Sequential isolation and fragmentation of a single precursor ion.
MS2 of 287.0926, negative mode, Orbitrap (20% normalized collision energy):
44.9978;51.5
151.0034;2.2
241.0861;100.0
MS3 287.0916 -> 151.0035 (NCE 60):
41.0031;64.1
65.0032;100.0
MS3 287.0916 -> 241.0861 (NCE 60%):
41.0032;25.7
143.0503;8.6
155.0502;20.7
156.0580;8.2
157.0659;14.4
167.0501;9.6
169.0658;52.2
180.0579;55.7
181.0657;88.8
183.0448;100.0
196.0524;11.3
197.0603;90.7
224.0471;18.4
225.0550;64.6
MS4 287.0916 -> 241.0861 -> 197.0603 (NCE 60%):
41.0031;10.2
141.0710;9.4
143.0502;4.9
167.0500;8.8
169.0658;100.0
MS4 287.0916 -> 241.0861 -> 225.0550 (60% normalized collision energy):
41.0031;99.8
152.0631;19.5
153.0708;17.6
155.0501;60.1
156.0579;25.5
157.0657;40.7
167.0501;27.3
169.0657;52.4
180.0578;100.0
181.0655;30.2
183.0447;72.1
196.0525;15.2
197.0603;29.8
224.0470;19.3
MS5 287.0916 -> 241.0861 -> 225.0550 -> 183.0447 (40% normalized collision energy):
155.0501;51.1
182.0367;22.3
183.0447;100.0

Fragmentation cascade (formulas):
C16H15O5- -(CH2O2)-> C15H13O3- -(C2H4O)-> C13H9O2-
C16H15O5- -(CH2O2)-> C15H13O3- -(CH4)-> C14H9O3- -(C2H2O)-> C12H7O2-
Q: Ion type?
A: [M+HCOO]-
Q: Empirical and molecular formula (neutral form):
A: C15H14O3
Q: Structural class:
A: Stilbenes
Q: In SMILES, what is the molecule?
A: COc1cc(O)cc(C=Cc2cccc(O)c2)c1
Q: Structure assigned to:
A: Thunalbene
